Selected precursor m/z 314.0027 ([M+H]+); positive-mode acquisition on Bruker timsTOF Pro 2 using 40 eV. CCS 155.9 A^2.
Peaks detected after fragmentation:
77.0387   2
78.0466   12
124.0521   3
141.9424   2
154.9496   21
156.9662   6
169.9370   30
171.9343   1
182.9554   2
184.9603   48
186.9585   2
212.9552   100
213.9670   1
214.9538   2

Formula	C12H12BrNO4
Smiles	COc1ccc(Br)c(C(=O)NC2(C(=O)O)CC2)c1
